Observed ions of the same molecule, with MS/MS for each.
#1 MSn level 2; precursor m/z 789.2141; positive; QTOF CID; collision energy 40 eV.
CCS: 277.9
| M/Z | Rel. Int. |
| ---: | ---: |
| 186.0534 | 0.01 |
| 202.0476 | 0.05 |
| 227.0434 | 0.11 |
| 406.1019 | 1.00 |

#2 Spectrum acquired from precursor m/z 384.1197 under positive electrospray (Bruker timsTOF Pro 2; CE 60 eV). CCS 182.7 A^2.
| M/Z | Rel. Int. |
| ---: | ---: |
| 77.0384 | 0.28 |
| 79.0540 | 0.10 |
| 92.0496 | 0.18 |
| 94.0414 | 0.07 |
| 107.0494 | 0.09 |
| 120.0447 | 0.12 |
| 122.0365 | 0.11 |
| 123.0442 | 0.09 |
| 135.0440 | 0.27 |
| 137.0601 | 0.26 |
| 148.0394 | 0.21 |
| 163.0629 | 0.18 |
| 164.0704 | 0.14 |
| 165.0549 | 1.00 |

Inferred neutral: 383.1124 from 789.2141 as [2M+Na]+; 383.1124 from 384.1197 as [M+H]+
Q: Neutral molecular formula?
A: C19H17N3O6
Q: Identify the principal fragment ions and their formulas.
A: from the [2M+Na]+ precursor, 406.1019 C19H17N3NaO6+, 227.0434 C10H8N2NaO3+, 202.0476 C9H9NNaO3+
Q: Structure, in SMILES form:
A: COc1ccc(-c2nonc2NC(=O)C2COc3ccccc3O2)cc1OC
